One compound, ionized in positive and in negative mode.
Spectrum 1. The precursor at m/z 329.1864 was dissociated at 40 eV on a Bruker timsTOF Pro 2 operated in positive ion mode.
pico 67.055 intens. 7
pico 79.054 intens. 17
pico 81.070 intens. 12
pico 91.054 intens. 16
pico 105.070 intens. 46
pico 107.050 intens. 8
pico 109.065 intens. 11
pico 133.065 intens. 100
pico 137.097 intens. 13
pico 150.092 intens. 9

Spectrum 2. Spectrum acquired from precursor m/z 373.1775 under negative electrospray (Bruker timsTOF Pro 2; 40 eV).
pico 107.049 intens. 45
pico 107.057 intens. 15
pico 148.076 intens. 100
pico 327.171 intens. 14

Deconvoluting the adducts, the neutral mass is 328.1791 from 329.1864 as [M+H]+, 328.1793 from 373.1775 as [M+HCOO]-.
formula	C19H24N2O3
fragments	from the [M+H]+ precursor, 137.097 C9H13O+; 133.065 C9H9O+; 105.070 C8H9+; 91.054 C7H7+; 79.054 C6H7+
smiles	C1(NC(=O)NC2COc3ccccc3C2)C2CCOC2C12CCC2
